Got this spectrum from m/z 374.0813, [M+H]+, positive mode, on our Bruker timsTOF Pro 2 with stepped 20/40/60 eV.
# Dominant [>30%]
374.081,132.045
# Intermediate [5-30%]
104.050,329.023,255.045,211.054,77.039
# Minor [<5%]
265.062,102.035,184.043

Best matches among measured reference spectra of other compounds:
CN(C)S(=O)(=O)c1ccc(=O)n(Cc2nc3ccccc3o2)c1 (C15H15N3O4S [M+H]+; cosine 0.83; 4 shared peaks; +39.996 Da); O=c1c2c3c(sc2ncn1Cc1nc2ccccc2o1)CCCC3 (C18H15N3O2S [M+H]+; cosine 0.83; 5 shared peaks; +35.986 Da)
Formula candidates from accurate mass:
C17H15N3O5S (+2.1 ppm), C14H11N7O6 (-8.2 ppm), C14H25Cl2NO2S2 (+9.8 ppm); 143 CHNOPSFCl formulas within 10 ppm
Predicted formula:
C17H15N3O5S
Which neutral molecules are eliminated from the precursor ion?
C2H7N (dimethylamine or ethylamine) to 329.023
Deduced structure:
CN(C)S(=O)(=O)c1ccc2c(c1)oc(=O)n2Cc1nc2ccccc2o1
Identify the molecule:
3-[(1,3-benzoxazol-2-yl)methyl]-N,N-dimethyl-2-oxo-2,3-dihydro-1,3-benzoxazole-6-sulfonamide
